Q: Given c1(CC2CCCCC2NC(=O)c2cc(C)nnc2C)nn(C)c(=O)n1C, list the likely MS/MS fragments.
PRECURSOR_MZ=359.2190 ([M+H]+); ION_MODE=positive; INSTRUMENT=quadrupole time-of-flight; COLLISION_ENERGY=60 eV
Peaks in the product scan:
(208.146,69) [C11H18N3O+];
(152.083,319) [C7H10N3O+];
(140.083,49) [C6H10N3O+];
(137.072,57) [C7H9N2O+];
(135.056,331) [C7H7N2O+];
(126.067,999) [C5H8N3O+];
(109.077,216) [C6H9N2+];
(107.061,364) [C6H7N2+];
(81.070,79) [C6H9+];
(80.050,62) [C5H6N+];
(79.055,71) [C6H7+];
(77.039,232) [C6H5+]
CCS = 178.9
